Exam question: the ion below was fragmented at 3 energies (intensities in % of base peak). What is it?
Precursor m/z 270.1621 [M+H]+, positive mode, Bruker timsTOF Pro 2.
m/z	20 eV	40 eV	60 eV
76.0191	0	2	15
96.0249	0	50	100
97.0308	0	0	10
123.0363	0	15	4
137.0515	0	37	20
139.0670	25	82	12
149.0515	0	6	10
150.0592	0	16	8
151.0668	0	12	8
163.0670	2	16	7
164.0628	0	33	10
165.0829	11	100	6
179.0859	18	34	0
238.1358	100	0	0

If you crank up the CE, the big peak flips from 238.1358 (C12H17FN3O+) to 96.0249 (C5H3FN+).
1. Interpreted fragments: 238.1358 C12H17FN3O+, 165.0829 C9H10FN2+, 164.0628 C8H7FN3+, 163.0670 C9H8FN2+, 151.0668 C8H8FN2+, 150.0592 C8H7FN2+, 139.0670 C7H8FN2+, 137.0515 C7H6FN2+
2. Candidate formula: C13H20FN3O2
3. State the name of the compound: 1-(2,2-dimethoxyethyl)-4-(5-fluoropyridin-2-yl)piperazine
4. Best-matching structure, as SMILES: COC(CN1CCN(c2ccc(F)cn2)CC1)OC
